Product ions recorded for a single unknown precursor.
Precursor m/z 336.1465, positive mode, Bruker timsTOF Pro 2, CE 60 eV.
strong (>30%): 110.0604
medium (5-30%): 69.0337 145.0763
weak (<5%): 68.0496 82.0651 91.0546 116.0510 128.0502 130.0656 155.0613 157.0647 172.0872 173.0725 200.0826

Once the [M+H]+ adduct is accounted for, M = 336.1465 - 1.0073 = 335.1392 Da.
Elemental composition C18H17N5O2 (+3.0 ppm, RDBE 13), picked from 47 formulas within 10 ppm.
My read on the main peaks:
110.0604 C6H8NO+, loss of C12H10N4O
82.0651 C5H8N+, loss of C13H10N4O2
68.0496 C4H6N+, loss of C14H12N4O2
Fragment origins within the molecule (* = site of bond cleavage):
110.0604 *Cc1nc(C)c(C)o1
Top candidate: 5-[(4,5-dimethyl-1,3-oxazol-2-yl)methyl]-1-(2-methylphenyl)-1H,4H,5H-pyrazolo[3,4-d]pyrimidin-4-one, C18H17N5O2, SMILES Cc1ccccc1-n1ncc2c(=O)n(Cc3nc(C)c(C)o3)cnc21
